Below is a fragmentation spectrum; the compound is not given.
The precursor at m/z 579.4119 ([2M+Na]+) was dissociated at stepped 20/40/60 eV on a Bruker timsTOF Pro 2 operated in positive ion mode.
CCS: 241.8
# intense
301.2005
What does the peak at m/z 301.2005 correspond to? C15H26N4NaO+. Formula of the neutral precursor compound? C15H26N4O. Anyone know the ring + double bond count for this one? 5. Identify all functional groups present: amide; tertiary amine; piperidine; imidazole. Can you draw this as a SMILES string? CC(C)N1CCCCC1C(=O)NCCc1nccn1C. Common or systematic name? N-[2-(1-methyl-1H-imidazol-2-yl)ethyl]-1-(propan-2-yl)piperidine-2-carboxamide.
